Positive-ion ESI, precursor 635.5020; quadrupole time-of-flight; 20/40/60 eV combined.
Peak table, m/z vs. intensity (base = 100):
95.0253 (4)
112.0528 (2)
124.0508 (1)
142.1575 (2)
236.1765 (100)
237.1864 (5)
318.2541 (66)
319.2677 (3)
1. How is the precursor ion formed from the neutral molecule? [2M+H]+
2. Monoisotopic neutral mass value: 317.2467
3. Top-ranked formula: C19H31N3O
4. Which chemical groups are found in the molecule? amide, pyrrolidine, pyrazole
5. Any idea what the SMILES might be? CC(C)(C)CC1CCN(C(=O)c2ccn(C3CCCCC3)n2)C1
6. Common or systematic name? 1-cyclohexyl-3-[3-(2,2-dimethylpropyl)pyrrolidine-1-carbonyl]-1H-pyrazole
